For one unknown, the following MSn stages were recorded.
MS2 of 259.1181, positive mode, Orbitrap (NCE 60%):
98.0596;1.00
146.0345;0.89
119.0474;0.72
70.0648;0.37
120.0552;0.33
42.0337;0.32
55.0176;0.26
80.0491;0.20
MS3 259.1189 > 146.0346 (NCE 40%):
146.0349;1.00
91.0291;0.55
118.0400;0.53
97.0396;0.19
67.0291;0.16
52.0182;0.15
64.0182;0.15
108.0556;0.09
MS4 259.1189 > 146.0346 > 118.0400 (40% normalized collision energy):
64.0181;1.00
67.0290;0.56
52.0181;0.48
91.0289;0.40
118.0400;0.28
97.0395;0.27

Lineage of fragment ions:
C13H15N4O2+ -(C6H11NO)-> C7H4N3O+ -(CO)-> C6H4N3+
Adduct: [M+H]+
Formula: C13H14N4O2
Smiles: O=C(c1cnn2ccncc12)N1CCOCC12CC2
